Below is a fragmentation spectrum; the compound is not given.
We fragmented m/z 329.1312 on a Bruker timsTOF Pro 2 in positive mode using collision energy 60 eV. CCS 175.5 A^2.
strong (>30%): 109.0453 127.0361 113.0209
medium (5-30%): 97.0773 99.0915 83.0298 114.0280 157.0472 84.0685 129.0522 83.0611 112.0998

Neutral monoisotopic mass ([M+H]+): 329.1312 - 1.0073 = 328.1239 Da
Taking C15H18F2N2O4 from the 59 candidates at 10 ppm (+1.4 ppm error, RDBE 7).
Taking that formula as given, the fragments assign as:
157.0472 C8H7F2O+, loss of C7H12N2O3
127.0361 C7H5F2+, loss of C8H14N2O4
114.0280 C6H4F2+, loss of C9H15N2O4
113.0209 C6H3F2+, loss of C9H16N2O4
109.0453 C7H6F+, loss of C8H13FN2O4; fluorobenzyl
99.0915 C5H11N2+, loss of C10H8F2O4
97.0773 C5H9N2+, loss of C10H10F2O4
Suggested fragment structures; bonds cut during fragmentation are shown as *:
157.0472 *C(C)Oc1cccc(F)c1F
114.0280 *c1cccc(F)c1F
113.0209 *c1cccc(F)c1F
99.0915 *CN1CCN(*)CC1
Identified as CC(Oc1cccc(F)c1F)C(=O)N1CCN(CC(=O)O)CC1 (molecular formula C15H18F2N2O4).
